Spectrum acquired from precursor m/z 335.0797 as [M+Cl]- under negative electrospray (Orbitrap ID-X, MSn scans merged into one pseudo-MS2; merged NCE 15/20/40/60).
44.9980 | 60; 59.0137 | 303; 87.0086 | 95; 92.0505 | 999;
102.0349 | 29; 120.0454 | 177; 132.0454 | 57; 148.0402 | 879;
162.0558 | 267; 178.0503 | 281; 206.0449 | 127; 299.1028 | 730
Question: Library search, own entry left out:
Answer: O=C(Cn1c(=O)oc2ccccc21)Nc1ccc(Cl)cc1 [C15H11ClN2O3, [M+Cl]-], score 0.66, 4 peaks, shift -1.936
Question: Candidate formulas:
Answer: C13H20ClF3O2 (-0.3 ppm), C14H18F2N2OS (-1.6 ppm), C11H25ClN2OS2 (+2.1 ppm), C16H16N2O4 (-2.4 ppm), C15H19F2O2P (+4.1 ppm); 20 CHNOPSFCl formulas within 5 ppm
Question: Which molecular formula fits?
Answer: C16H16N2O4
Question: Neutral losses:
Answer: ClH (hydrogen chloride) to 299.1028
Question: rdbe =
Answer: 10
Question: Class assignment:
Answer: Benzenoids > Benzene and substituted derivatives
Question: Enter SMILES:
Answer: O=C(Nc1ccccc1)C(O)C(O)C(=O)Nc1ccccc1
